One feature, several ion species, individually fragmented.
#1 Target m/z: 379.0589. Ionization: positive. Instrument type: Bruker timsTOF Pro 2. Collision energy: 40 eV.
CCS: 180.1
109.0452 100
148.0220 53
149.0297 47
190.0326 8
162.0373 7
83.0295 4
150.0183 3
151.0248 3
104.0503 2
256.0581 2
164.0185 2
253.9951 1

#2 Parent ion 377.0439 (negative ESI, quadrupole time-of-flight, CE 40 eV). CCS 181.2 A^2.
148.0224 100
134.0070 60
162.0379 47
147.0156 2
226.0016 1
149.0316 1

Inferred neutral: 378.0516 from 379.0589 as [M+H]+; 378.0512 from 377.0439 as [M-H]-
formula: C17H15FN2O3S2
fragments: from the [M-H]- precursor, 148.0224 C8H6NS-, 134.0070 C7H4NS-
name: 2-[(1,3-benzothiazol-2-yl)methanesulfonyl]-N-[(4-fluorophenyl)methyl]acetamide
smiles: O=C(CS(=O)(=O)Cc1nc2ccccc2s1)NCc1ccc(F)cc1
